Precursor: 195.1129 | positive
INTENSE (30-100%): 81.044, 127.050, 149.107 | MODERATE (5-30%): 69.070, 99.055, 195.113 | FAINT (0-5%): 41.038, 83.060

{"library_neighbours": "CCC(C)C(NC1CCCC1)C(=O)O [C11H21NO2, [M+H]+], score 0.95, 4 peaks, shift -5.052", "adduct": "[M+H]+", "neutral_mass": "194.1055", "candidate_formulas": "C10H14N2O2 (+0.5 ppm), C5H15ClN6 (+4.9 ppm)", "formula": "C10H14N2O2", "smiles": "O=C(O)Cc1ccn(C2CCCC2)n1", "instrument": "Orbitrap ID-X", "collision_energy": "NCE 30%"}
